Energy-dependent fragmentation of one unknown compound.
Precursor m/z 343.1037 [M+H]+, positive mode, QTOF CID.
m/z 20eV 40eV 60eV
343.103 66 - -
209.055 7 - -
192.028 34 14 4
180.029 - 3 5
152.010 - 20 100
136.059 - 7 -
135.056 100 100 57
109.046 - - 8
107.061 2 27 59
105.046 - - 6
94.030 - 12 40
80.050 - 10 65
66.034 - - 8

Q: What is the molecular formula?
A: C17H15FN4OS
Q: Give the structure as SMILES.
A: c1(C)ncc(C(=O)NCc2nc(-c3ccccc3F)cs2)c(C)n1
